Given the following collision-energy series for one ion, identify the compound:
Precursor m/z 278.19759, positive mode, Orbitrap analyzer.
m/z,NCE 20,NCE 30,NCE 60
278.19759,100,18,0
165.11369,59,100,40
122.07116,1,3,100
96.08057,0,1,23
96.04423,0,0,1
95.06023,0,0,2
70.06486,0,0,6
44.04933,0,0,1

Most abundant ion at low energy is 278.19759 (C14H24N5O+); at high energy it is 122.07116 (C6H8N3+).
{"adduct": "[M+H]+", "fragments": "165.11369 C8H13N4+; 122.07116 C6H8N3+; 96.08057 C6H10N+", "formula": "C14H23N5O", "smiles": "C1CCCN(C(=O)CN2CCC(c3ncn[nH]3)CC2)C1"}
